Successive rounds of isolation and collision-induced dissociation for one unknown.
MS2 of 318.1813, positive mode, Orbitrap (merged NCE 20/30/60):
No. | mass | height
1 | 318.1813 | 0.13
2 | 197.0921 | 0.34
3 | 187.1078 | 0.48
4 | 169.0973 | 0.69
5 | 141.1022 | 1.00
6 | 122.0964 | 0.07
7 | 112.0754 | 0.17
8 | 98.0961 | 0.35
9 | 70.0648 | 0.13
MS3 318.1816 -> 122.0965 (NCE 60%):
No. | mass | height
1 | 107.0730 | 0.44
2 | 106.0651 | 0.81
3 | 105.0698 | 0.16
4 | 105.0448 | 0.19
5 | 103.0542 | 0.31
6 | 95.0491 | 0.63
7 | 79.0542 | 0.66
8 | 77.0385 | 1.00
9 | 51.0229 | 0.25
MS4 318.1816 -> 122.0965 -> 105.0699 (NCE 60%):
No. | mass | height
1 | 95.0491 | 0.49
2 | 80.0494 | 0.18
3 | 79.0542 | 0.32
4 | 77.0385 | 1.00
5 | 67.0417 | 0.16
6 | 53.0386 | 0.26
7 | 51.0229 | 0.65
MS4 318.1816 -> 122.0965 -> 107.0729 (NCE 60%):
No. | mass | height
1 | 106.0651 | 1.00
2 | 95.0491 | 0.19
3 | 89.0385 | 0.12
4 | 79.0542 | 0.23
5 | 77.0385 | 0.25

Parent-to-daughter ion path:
C17H24N3O3+ -(C9H12N2O3)-> C8H12N+ -(H3N)-> C8H9+
C17H24N3O3+ -(C9H12N2O3)-> C8H12N+ -(CH3)-> C7H9N+
{"adduct": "[M+H]+", "formula": "C17H23N3O3", "smiles": "CCC1(CC)NC(=O)N(CC(=O)Nc2cc(C)cc(C)c2)C1=O"}
